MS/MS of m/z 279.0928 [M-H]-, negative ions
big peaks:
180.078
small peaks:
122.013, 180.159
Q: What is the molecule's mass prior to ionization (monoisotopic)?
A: 280.0994
Q: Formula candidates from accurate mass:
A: C13H22Cl2O2 (+1.4 ppm), C12H16N4O2S (+2.4 ppm), C9H14F6N2O (-3.4 ppm); 29 CHNOPSFCl formulas within 10 ppm
Q: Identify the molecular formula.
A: C12H16N4O2S
Q: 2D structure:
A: CC1CC(C(=O)Nc2nc(C3CC3)ns2)CC(=O)N1
Q: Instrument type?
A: Bruker timsTOF Pro 2
Q: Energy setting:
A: 40 eV
Q: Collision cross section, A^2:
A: 170.2
